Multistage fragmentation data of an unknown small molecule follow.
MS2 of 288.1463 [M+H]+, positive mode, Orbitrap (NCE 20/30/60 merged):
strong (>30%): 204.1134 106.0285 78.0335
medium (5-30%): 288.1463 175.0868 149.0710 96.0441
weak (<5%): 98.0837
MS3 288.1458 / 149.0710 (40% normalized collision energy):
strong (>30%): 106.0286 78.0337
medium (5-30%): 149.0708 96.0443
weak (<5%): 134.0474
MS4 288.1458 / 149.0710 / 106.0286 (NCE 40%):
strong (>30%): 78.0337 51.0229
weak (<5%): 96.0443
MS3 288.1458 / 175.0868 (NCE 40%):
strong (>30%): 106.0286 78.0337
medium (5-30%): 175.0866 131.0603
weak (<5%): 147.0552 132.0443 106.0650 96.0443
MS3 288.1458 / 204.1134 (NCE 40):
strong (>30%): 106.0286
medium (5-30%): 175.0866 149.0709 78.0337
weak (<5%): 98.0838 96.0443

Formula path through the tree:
C14H18N5O2+, minus C6H9N3O gives C8H9N2O+, minus C2H5N gives C6H4NO+
C14H18N5O2+, minus C4H7N3O gives C10H11N2O+
C14H18N5O2+, minus C3H4N2O gives C11H14N3O+
What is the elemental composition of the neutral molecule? C14H17N5O2. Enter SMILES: Cc1nc(CN2CCN(C(=O)c3cccnc3)CC2)no1.
